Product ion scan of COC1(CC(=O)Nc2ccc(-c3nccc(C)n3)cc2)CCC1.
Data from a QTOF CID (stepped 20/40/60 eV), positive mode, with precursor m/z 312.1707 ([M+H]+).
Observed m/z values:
m/z | Int. | assignment
312.1727 | 100 | C18H22N3O2+
212.0830 | 71 | C12H10N3O+
186.1037 | 20 | C11H12N3+
184.0880 | 18 | C11H10N3+
280.1454 | 11 | C17H18N3O+
145.0405 | 10 | 
252.1144 | 9 | C15H14N3O+
169.0761 | 5 | C11H9N2+
187.0983 | 4 | 
119.0614 | 3 | 
129.0463 | 2 | 
